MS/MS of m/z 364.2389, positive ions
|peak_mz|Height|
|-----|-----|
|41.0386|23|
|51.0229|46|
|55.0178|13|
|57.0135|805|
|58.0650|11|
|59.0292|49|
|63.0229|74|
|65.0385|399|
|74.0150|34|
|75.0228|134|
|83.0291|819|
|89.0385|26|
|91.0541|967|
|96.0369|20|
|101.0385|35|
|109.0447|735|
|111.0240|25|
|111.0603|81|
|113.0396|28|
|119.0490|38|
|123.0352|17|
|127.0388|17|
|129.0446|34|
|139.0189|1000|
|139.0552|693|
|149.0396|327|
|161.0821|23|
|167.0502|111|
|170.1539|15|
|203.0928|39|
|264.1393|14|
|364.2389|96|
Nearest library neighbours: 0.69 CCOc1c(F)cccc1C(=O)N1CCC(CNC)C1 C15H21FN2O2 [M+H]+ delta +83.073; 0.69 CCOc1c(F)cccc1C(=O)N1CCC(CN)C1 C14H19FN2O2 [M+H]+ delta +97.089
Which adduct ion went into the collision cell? [M+H]+
MONOISOTOPIC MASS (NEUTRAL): 363.2322
Neutral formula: C20H30FN3O2
What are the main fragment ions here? 139.0189 C7H4FO2+, 91.0541 C7H7+, 83.0291 C5H4F+
Which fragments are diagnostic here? 109.0447 = fluorobenzyl
Groups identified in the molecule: amide; tertiary amine; benzene ring; piperidine; piperazine; aryl fluoride
SMILES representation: CCOc1c(F)cccc1C(=O)N1CCC(CN2CCN(C)CC2)CC1
Instrument: Orbitrap ID-X, MSn scans merged into one pseudo-MS2
Collision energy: stepped or merged NCE 20/40/45/60
